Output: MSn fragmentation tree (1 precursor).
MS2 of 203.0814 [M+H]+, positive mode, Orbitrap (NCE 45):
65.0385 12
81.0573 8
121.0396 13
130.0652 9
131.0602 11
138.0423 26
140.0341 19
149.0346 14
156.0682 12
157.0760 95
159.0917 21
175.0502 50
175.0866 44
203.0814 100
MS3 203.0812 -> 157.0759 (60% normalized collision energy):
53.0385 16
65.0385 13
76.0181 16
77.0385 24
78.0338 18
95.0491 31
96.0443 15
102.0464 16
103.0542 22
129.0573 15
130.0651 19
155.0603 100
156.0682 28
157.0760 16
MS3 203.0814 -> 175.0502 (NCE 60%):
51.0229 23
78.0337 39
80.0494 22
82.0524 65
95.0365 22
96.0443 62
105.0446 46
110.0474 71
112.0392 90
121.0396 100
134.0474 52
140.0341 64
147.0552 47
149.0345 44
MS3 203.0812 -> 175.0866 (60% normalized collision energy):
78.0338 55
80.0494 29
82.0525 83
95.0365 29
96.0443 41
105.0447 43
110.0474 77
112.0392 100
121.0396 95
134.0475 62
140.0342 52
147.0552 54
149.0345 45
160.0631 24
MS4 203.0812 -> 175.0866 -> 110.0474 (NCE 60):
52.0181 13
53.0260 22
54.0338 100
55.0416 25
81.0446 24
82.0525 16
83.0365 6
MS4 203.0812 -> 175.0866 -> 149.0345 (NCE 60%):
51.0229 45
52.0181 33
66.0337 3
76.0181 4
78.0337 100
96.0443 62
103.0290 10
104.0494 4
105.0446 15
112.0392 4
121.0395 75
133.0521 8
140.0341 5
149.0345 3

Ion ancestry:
C11H11N2O2+ -(CH2O2)-> C10H9N2+
C11H11N2O2+ -(C2H4)-> C9H7N2O2+
C11H11N2O2+ -(CO)-> C10H11N2O+
Question: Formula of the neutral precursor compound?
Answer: C11H10N2O2
Question: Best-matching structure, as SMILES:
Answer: O=C(O)c1ccc2nc(C3CC3)cn2c1
